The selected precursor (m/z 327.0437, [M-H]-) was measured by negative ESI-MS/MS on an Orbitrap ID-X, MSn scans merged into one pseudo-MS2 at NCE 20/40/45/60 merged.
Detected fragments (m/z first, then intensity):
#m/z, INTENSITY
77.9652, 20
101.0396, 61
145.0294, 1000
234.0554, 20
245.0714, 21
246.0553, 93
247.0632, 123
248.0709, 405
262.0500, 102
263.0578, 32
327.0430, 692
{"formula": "C16H12N2O4S", "fragments": "248.0709 C16H10NO2-; 247.0632 C16H9NO2-; 246.0553 C16H8NO2-; 101.0396 C8H5-", "class": "Naphthalenes / Naphthoquinones", "groups": "ketone; aniline nitrogen; sulfonamide; benzene ring", "smiles": "NS(=O)(=O)c1ccc(NC2=CC(=O)c3ccccc3C2=O)cc1"}
